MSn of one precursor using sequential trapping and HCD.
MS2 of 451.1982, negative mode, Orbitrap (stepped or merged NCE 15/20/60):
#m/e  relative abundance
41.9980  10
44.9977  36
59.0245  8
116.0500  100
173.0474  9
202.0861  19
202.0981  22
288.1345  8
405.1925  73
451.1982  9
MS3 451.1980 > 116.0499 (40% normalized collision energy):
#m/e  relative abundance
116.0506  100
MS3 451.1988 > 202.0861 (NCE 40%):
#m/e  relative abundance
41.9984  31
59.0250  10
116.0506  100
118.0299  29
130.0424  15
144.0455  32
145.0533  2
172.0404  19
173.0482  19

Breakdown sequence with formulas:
C24H27N4O5- -(C16H21N3O5)-> C8H6N-
adduct	[M+HCOO]-
formula	C23H26N4O3
smiles	CCOc1ccc(N2CC(NC(=O)NCCn3ccc4ccccc43)CC2=O)cc1
